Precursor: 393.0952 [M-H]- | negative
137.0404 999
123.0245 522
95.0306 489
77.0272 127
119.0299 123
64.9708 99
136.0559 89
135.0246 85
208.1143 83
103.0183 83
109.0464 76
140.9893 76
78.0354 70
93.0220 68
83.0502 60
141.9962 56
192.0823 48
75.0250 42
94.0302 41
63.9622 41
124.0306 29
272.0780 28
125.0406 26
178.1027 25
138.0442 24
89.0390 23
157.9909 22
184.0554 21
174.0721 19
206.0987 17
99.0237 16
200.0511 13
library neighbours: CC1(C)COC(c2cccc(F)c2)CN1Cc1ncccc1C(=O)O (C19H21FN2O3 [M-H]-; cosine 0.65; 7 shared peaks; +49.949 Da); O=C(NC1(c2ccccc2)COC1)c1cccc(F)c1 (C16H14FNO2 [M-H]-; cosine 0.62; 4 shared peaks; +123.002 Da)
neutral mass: 394.0999
formula: C18H19FN2O5S
fragments: 137.0404 C8H6FO-, 95.0306 C6H4F-, 77.0272 C5H3N-
smiles: CC1(C)COC(c2cccc(F)c2)CN1S(=O)(=O)c1cncc(C(=O)O)c1
instrument: Bruker timsTOF Pro 2
collision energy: 60 eV
ccs: 188.5
